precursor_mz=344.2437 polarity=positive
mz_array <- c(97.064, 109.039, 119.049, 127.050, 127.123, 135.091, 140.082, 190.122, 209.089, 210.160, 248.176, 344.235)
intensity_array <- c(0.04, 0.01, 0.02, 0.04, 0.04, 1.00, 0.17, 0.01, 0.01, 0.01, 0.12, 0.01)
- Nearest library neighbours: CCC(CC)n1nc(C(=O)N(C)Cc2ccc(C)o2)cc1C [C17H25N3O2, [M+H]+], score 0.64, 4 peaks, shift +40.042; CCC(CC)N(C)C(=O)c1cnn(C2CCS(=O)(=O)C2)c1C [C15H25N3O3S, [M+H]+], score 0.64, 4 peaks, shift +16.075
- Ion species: [M+H]+
- Possible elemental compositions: C19H37NS2 (-0.9 ppm), C14H29F4N5 (+1.5 ppm), C18H33NO5 (+1.6 ppm), C19H29N5O (-2.3 ppm), C11H31ClFN9 (-3.1 ppm)
- MolecularFormula: C19H29N5O
- Which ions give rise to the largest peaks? 248.176 C14H22N3O+, 140.082 C6H10N3O+, 135.091 C8H11N2+, 97.064 C6H9O+
- Output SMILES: CCC(CC)n1nc(C)cc1C(=O)N(C)C1CCCc2c1cnn2C
- Instrument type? Orbitrap ID-X
- Which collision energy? NCE 30
